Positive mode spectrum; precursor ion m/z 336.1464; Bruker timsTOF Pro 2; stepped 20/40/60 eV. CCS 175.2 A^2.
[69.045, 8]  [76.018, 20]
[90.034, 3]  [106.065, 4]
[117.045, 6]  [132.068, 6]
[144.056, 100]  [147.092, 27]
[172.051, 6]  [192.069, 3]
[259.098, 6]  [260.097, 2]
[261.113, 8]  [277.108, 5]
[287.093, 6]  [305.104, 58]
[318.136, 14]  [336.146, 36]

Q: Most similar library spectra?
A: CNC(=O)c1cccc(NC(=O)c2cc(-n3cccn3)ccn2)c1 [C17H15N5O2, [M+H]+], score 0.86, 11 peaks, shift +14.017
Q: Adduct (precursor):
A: [M+H]+
Q: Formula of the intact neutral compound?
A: C18H17N5O2
Q: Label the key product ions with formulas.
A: 305.104 C17H13N4O2+; 147.092 C9H11N2+; 144.056 C8H6N3+
Q: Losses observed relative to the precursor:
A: CH5N (methylamine) to 305.104
Q: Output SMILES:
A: N(C)C(=O)c1cccc(NC(=O)c2cc(-n3cccn3)ccn2)c1C
